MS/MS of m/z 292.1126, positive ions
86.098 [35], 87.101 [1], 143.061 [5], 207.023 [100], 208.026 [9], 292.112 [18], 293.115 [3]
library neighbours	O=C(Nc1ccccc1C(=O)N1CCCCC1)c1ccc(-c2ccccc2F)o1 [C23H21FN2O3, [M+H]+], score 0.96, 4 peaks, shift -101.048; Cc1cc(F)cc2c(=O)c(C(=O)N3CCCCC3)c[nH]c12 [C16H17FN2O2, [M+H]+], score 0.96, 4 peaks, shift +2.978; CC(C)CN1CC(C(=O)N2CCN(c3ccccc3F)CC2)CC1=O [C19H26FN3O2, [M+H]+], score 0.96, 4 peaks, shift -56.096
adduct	[M+H]+
candidate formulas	C22H13N (+1.8 ppm), C14H17N3O2S (+4.0 ppm), C9H15F2N7S (-8.4 ppm); 39 CHNOPSFCl formulas within 10 ppm
formula	C14H17N3O2S
neutral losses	C5H11N (piperidine) to 207.023
groups	sulfonamide; benzene ring; pyridine; piperidine
smiles	O=S(=O)(Nc1cnc2ccccc2c1)N1CCCCC1
name	N-(quinolin-3-yl)piperidine-1-sulfonamide
instrument	Bruker timsTOF Pro 2
collision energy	20 eV
